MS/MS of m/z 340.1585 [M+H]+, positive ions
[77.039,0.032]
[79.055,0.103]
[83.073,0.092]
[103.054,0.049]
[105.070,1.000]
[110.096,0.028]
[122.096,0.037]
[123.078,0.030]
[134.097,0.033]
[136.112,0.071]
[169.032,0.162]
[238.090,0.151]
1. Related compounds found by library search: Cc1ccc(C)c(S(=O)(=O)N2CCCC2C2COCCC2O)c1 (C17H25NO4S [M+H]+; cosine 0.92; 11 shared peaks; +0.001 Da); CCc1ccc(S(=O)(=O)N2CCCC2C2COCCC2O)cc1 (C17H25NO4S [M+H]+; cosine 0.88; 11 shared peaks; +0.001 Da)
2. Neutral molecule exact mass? 339.1504
3. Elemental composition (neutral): C17H25NO4S
4. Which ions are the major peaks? 238.090 C12H16NO2S+; 169.032 C8H9O2S+; 105.070 C8H9+
5. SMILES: C1CC(O)C(C2CCCN2S(=O)(=O)c2cccc(CC)c2)CO1
6. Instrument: Bruker timsTOF Pro 2
7. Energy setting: 40 eV
8. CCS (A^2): 175.1
